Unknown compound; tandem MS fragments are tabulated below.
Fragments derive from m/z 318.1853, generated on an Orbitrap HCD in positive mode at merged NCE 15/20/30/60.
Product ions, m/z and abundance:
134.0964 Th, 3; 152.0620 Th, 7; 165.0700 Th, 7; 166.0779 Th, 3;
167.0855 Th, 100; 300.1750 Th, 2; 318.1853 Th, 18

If [M+H]+ is correct, the neutral compound is 318.1853 - 1.0073 = 317.1780 Da.
Accurate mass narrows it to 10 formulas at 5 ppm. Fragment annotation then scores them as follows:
C22H23NO +0.2 ppm, 100%
C12H21F2N7O +1.4 ppm, 100%
C19H24FNO2 -3.4 ppm, 93%
C10H26F2N5O2P -3.8 ppm, 88%
Tie-break: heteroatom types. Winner C22H23NO (+0.2 ppm, RDBE 12); runner-up C12H21F2N7O needs more element kinds.
How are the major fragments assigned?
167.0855 C13H11+, loss of C9H13NO
165.0700 C13H9+, loss of C9H15NO
152.0620 C12H8+, loss of C10H16NO
Bond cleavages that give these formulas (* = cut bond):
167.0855 *Cc1ccc(-c2ccccc2)cc1
165.0700 *Cc1ccc(-c2ccccc2)cc1
152.0620 *c1ccc(-c2ccccc2)cc1
Result: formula C22H23NO, SMILES CC(NCc1ccc(-c2ccccc2)cc1)C(O)c1ccccc1
